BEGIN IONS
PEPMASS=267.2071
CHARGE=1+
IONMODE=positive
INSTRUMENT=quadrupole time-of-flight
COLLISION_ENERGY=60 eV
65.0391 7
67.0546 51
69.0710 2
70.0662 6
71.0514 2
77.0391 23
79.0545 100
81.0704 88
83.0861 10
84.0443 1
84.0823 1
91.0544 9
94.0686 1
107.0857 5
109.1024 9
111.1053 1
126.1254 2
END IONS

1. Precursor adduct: [M+H]+
2. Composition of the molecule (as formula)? C15H26N2O2
3. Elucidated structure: CC(C)C1OCCC1CNC(=O)NC1CC=CCC1
